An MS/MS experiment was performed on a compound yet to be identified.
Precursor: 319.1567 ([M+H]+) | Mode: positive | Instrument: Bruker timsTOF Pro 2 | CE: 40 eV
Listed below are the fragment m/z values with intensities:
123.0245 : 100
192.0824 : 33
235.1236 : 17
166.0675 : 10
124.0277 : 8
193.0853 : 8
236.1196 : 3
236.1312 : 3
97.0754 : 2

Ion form [M+H]+; neutral M computed as 319.1567 - 1.0073 = 318.1494.
Mass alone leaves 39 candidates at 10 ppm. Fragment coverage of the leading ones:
C16H19FN4O2 +0.7 ppm, 100%
C9H19FN10S -1.5 ppm, 96%
C9H16F2N10O +5.5 ppm, 96%
C8H24ClFN8S -7.2 ppm, 99%
Selected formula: C16H19FN4O2 (error +0.7 ppm, RDBE 9).
Main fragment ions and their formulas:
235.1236 C13H16FN2O+, loss of C3H4N2O
192.0824 C11H11FNO+, loss of C5H9N3O
166.0675 C9H9FNO+, loss of C7H11N3O
123.0245 C7H4FO+, loss of C9H16N4O
Rough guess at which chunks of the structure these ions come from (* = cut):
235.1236 *C(C)N1CCN(C(=O)c2ccccc2F)CC1
192.0824 *CCN(CC*)C(=O)c1ccccc1F
123.0245 *C(=O)c1ccccc1F
Compound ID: 1-(2-fluorobenzoyl)-4-[1-(3-methyl-1,2,4-oxadiazol-5-yl)ethyl]piperazine; molecular formula C16H19FN4O2; SMILES Cc1noc(C(C)N2CCN(C(=O)c3ccccc3F)CC2)n1
